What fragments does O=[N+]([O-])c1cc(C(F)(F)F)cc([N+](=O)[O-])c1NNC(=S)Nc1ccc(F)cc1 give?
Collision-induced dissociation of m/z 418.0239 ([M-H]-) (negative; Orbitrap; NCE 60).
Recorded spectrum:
mz_array: [45.9930,135.0360,159.0057,161.0215,173.0088,187.0119,218.9836,250.0071]
intensity_array: [19,100,12,15,15,13,18,37]
assignment: ["NO2-",null,null,null,null,null,null,null]
